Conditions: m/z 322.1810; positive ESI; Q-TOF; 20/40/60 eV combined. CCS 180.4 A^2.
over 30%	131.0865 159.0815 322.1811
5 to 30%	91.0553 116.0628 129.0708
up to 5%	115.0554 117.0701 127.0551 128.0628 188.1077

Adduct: [M+H]+
Formula: C21H23NO2
Smiles: c1(C(=O)N2CC(CO)(c3ccccc3)C2)cccc2c1CCCC2
